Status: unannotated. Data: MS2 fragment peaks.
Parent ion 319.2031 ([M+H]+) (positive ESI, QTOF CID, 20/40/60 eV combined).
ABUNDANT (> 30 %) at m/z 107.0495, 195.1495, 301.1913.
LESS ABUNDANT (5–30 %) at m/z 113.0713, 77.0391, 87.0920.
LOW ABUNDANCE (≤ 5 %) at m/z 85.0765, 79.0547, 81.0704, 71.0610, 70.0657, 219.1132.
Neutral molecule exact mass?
318.1943
Molecular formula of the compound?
C18H26N2O3
Ring/double-bond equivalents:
7
Which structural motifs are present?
amide; phenol; alcohol; tertiary amine; benzene ring; piperazine
Give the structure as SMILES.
CC(O)(CC(=O)N1CCN(Cc2ccc(O)cc2)CC1)C1CC1
